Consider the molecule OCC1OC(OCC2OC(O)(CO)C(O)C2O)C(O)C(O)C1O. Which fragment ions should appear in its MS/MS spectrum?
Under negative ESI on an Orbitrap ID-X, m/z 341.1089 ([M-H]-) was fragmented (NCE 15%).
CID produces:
     Ion m/z       Height        label
--------------------------------------
     59.0133           17      C2H3O2-
     71.0132           12      C3H3O2-
     89.0238           50      C3H5O3-
    101.0237           53      C4H5O3-
    113.0237           13      C5H5O3-
    119.0342           24      C4H7O4-
    131.0343            6      C5H7O4-
    143.0342           14      C6H7O4-
    149.0447            5      C5H9O5-
    161.0446           20      C6H9O5-
    179.0552          100     C6H11O6-
    221.0657           51     C8H13O7-
